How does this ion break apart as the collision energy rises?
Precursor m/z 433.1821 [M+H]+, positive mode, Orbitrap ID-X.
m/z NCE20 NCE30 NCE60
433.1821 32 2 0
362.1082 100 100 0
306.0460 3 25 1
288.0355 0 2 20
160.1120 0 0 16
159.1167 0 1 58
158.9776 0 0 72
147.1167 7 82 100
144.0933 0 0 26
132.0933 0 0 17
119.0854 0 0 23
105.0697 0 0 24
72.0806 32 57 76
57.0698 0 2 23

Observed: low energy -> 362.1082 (C18H21ClN3OS+) base peak; high energy -> 147.1167 (C11H15+) base peak.
Question: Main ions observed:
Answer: 362.1082 C18H21ClN3OS+, 306.0460 C14H13ClN3OS+, 288.0355 C14H11ClN3S+, 160.1120 C11H14N+, 159.1167 C12H15+, 158.9776 C5H4ClN2S+, 147.1167 C11H15+, 144.0933 C11H12+
Question: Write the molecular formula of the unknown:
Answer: C22H29ClN4OS
Question: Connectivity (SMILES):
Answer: CSc1ncc(Cl)c(C(=O)NCC(c2ccc(C(C)(C)C)cc2)N2CCCC2)n1
